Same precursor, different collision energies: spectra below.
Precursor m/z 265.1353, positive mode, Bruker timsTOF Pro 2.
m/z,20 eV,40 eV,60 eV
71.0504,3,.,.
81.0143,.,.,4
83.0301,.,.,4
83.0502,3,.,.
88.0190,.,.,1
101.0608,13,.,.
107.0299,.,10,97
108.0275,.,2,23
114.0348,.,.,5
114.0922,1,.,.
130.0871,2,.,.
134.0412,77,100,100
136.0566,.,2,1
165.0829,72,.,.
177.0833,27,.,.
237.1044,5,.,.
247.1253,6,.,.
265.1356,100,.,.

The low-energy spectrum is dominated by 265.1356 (C14H18FN2O2+), the high-energy spectrum by 134.0412 (C8H5FN+).
Adduct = [M+H]+
Fragments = 177.0833 C10H10FN2+; 165.0829 C9H10FN2+; 134.0412 C8H5FN+; 107.0299 C7H4F+; 101.0608 C5H9O2+
Formula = C14H17FN2O2
Smiles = CN(Cc1ccc(F)c(C#N)c1)C1(CO)CCOC1
